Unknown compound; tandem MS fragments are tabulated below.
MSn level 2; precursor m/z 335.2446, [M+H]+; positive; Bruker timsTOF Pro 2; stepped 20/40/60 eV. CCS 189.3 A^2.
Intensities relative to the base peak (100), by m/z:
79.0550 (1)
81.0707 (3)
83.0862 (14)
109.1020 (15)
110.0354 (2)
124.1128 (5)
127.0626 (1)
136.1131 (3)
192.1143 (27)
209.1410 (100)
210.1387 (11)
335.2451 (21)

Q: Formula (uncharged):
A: C18H30N4O2
Q: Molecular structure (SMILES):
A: Cc1c(C(=O)NC(C2CC2)C(C)(C)CO)nnn1CC1CCCC1
